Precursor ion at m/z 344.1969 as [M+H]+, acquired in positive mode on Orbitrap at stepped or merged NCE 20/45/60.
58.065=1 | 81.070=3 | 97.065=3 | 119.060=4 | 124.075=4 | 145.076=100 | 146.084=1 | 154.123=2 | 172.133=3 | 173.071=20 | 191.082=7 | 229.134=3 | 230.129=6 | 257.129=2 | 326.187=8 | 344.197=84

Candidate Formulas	C19H25N3O3 (+0.1 ppm), C15H29F3NO2P (+2.4 ppm), C17H30NO4P (-4.7 ppm); 19 CHNOPSFCl formulas within 5 ppm
Formula	C19H25N3O3
Rdbe	9
Groups	amide; pyridine; morpholine; imidazole
Smiles	Cc1cccn2cc(CC(=O)N3CC(C)OC4(CCOCC4)C3)nc12
